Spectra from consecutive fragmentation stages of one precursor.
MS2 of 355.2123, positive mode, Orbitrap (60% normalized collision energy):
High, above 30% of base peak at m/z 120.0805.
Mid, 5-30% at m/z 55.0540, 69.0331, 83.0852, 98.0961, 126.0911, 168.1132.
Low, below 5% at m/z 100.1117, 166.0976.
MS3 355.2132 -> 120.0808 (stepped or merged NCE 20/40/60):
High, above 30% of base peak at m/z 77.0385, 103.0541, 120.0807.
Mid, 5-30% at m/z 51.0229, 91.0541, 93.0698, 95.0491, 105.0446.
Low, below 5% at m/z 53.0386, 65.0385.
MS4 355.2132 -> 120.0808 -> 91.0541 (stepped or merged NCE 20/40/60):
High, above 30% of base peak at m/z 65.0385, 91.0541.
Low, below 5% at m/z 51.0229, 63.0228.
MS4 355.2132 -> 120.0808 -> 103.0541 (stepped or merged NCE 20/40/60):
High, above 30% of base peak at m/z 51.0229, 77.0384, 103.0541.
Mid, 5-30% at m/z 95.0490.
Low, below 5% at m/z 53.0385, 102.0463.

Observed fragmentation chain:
C20H27N4O2+ -(C12H17N3O2)-> C8H10N+ -(CH3N)-> C7H7+
C20H27N4O2+ -(C12H17N3O2)-> C8H10N+ -(H3N)-> C8H7+
adduct: [M+H]+
formula: C20H26N4O2
smiles: C1CC1C(=O)NC(Cc1ccccc1)c1nnc(N2CCCCCC2)o1
